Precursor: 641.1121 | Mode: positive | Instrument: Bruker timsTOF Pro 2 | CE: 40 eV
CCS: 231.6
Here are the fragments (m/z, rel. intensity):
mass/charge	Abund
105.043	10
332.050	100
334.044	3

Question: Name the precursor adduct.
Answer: [2M+Na]+
Question: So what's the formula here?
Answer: C13H15N3O2S2
Question: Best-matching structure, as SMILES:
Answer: c12ccccc1N(S(=O)(=O)c1cnc(C)[nH]1)C(C)CS2
